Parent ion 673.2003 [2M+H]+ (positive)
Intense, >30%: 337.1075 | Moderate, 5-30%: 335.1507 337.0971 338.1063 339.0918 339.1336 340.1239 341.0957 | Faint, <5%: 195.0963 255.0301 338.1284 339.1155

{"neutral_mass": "336.0966", "formula": "C16H20N2O2S2", "precursor_ion": "C32H41N4O4S4+", "fragments": "195.0963 C10H15N2S+", "smiles": "O=S(=O)(Cc1csc(NC2CCCCC2)n1)c1ccccc1", "instrument": "Bruker timsTOF Pro 2", "collision_energy": "40 eV", "ccs": "254.7"}
